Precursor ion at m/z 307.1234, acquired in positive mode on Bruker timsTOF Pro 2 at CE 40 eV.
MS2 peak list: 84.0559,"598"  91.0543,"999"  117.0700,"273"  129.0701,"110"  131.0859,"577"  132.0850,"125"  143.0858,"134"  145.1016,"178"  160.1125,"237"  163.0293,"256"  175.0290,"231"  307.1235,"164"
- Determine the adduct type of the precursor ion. [M+H]+
- Monoisotopic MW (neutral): 306.1150
- Parent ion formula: C14H19N4O2S+
- Which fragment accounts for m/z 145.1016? C11H13+
- What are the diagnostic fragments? 91.0543 = benzyl/tropylium
- Based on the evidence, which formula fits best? C14H18N4O2S
- rdbe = 8
- Functional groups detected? sulfonamide; benzene ring; pyrrolidine
- What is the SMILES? Cn1cnnc1S(=O)(=O)N1CCC(Cc2ccccc2)C1
- Give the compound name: 3-[(3-benzylpyrrolidin-1-yl)sulfonyl]-4-methyl-4H-1,2,4-triazole
